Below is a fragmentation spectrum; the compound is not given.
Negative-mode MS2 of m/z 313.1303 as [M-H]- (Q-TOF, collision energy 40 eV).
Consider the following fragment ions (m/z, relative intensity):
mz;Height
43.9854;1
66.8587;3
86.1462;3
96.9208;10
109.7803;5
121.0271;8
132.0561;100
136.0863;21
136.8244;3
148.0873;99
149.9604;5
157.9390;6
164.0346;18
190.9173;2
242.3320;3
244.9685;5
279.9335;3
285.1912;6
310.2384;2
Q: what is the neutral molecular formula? C16H18N4O3. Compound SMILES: Cc1nc(C2CCCCN2C(=O)c2ccc3c(c2)OCO3)n[nH]1.
